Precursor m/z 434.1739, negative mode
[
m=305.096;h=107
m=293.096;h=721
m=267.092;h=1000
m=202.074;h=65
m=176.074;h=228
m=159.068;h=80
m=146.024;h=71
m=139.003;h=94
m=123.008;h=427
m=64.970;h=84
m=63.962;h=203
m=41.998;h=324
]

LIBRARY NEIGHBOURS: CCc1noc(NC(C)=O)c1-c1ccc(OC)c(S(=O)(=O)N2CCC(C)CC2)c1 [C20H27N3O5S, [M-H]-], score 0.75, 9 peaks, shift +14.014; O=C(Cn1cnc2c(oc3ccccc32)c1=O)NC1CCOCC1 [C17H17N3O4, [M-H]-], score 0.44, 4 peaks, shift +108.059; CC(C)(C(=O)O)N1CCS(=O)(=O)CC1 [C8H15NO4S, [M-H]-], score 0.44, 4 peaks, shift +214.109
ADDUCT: [M-H]-
CANDIDATE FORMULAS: C20H32F2NO3PS (+0.7 ppm), C25H21N7O (+1.0 ppm), C30H23F2N (+3.0 ppm), C21H29N3O5S (-3.7 ppm); 80 CHNOPSFCl formulas within 5 ppm
FORMULA: C21H29N3O5S
PRECURSOR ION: C21H28N3O5S-
DIAGNOSTIC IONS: 41.998 = cyanate
RDBE: 9
SMILES: CCc1noc(NC(C)=O)c1-c1ccc(OC)c(S(=O)(=O)NC2CCCCCC2)c1
NAME: N-{4-[3-(CYCLOHEPTYLSULFAMOYL)-4-METHOXYPHENYL]-3-ETHYL-1,2-OXAZOL-5-YL}ACETAMIDE
INSTRUMENT: Orbitrap ID-X
COLLISION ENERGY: 60% (normalized)
